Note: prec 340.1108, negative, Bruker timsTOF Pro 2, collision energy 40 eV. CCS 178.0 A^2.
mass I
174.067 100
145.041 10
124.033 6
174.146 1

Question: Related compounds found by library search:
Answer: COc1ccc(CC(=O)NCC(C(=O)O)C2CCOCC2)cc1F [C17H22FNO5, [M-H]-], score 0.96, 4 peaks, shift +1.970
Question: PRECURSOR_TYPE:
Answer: [M-H]-
Question: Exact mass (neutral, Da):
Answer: 341.1176
Question: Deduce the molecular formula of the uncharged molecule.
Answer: C18H16FN3O3
Question: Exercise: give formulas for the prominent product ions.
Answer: 174.067 C9H8N3O-; 145.041 C8H5N2O-
Question: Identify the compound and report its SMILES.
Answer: COc1ccc(F)cc1CC(=O)NCc1nc2ccccc2c(=O)[nH]1
